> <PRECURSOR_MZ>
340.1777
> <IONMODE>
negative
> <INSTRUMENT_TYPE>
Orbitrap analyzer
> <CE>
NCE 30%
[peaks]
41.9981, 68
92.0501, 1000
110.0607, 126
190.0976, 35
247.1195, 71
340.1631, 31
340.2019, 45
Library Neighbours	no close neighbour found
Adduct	[M-H]-
Formula	C18H23N5O2
Smiles	c1cccc(NC(=O)N2CCCC(C(=O)N(C)c3cnn(C)c3)C2)c1
